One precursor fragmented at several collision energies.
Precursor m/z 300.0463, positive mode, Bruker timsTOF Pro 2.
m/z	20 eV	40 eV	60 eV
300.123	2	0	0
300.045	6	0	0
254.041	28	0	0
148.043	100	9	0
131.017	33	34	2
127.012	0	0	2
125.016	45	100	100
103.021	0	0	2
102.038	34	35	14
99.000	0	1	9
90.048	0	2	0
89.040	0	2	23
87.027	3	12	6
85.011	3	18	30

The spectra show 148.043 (C5H10NO2S+) as the strongest signal at low energy, with 125.016 (C7H6Cl+) taking its place at high energy.
adduct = [M+H]+
fragments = 254.041 C12H13ClNOS+, 148.043 C5H10NO2S+, 131.017 C5H7O2S+, 125.016 C7H6Cl+, 102.038 C4H8NS+, 89.040 C7H5+, 87.027 C4H7S+, 85.011 C4H5S+
formula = C13H14ClNO3S
name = 3-[2-(3-chlorophenyl)acetamido]thiolane-3-carboxylic acid
smiles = C1CC(NC(=O)Cc2cccc(Cl)c2)(C(=O)O)CS1
